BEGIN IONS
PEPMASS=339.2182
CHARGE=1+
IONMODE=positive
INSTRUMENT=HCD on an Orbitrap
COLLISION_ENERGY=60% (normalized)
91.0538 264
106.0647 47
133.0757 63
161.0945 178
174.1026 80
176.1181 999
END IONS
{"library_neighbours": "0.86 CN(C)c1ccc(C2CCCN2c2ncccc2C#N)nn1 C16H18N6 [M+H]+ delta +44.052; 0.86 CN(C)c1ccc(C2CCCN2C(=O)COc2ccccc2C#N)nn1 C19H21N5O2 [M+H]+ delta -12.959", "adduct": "[M+H]+", "candidate_formulas": "C20H26N4O (+0.8 ppm), C10H24F2N10O (+2.0 ppm), C18H31N2O2P (-4.1 ppm), C19H30O5 (+4.7 ppm); 13 CHNOPSFCl formulas within 5 ppm", "formula": "C20H26N4O", "smiles": "CCC(C(=O)NC1CCc2nc(N(C)C)ncc2C1)c1ccccc1", "name": "N-[2-(dimethylamino)-5,6,7,8-tetrahydroquinazolin-6-yl]-2-phenylbutanamide"}
